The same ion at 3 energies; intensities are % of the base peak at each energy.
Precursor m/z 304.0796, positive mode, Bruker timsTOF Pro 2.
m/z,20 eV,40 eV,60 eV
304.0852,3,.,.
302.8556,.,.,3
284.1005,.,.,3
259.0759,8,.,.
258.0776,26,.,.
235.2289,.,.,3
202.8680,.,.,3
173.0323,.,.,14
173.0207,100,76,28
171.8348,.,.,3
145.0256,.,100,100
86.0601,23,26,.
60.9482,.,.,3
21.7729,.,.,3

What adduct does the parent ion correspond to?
[M+H]+
Assign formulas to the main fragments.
258.0776 C12H11F3NO2+, 145.0256 C7H4F3+, 86.0601 C4H8NO+
Which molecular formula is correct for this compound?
C13H12F3NO4
Proposed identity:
4-[3-(trifluoromethyl)benzoyl]morpholine-3-carboxylic acid
Assigned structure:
O=C(O)C1COCCN1C(=O)c1cccc(C(F)(F)F)c1
